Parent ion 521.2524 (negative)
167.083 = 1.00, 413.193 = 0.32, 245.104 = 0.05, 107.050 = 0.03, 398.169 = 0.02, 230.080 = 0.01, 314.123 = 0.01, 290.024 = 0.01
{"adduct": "[M-H]-", "formula": "C27H34N6O5", "fragments": "413.193 C20H25N6O4-; 245.104 C12H13N4O2-; 167.083 C8H11N2O2-", "smiles": "O=C(NC(C)(C)C)C1CN(c2nc(N)c3cc(OC)c(OC)cc3n2)CCN1C(=O)OCc1ccccc1", "instrument": "Orbitrap ID-X", "collision_energy": "NCE 30%"}
